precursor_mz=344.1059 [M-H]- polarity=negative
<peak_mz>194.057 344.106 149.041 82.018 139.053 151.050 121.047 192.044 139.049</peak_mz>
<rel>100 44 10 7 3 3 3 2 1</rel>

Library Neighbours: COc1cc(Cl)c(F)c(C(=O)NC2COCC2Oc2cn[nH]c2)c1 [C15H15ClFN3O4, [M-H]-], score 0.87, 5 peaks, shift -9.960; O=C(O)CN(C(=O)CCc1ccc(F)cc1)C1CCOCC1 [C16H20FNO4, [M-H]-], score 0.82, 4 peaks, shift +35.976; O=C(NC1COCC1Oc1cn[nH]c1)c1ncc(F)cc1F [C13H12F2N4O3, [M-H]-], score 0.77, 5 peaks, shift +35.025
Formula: C17H16FN3O4
Smiles: C1OCC(NC(=O)c2oc3ccc(F)cc3c2C)C1Oc1cn[nH]c1
Instrument: Bruker timsTOF Pro 2
Collision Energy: 20 eV
Ccs: 179.7
